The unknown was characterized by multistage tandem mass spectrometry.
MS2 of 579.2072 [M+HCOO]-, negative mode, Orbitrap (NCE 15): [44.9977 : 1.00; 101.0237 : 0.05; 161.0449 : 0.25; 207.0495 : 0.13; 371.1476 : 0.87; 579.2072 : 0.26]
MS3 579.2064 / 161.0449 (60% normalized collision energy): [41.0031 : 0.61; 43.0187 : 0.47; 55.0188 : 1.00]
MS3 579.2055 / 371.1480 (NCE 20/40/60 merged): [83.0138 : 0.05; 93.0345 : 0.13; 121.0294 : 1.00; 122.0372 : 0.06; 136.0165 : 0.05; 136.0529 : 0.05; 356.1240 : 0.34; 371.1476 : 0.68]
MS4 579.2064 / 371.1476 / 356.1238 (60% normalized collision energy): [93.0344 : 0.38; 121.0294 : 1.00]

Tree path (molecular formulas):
C28H35O13-, minus C22H26O8 gives C6H9O5-
C28H35O13-, minus C7H12O7 gives C21H23O6-, minus CH3 gives C20H20O6-
What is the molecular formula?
C27H34O11
Structure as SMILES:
c1c(C2OCC3C(c4ccc(OC5OC(CO)C(O)C(O)C5O)c(OC)c4)OCC23)ccc(OC)c1OC
Known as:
Phillyrin
Organism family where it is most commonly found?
Oleaceae
